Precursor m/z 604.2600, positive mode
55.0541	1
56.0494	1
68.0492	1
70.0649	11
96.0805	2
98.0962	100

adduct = [M+H]+
formula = C32H35ClFN7O2
fragments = 98.0962 C6H12N+; 70.0649 C4H8N+
diagnostic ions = 70.0649 = pyrrolinium (proline/pyrrolidine immonium)
smiles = C=C(F)C(=O)N1CCN(c2nc(OCC3CCCN3C)nc3c2CCN(c2cccc4cccc(Cl)c24)C3)CC1CC#N
instrument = Orbitrap ID-X
collision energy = 60% (normalized)
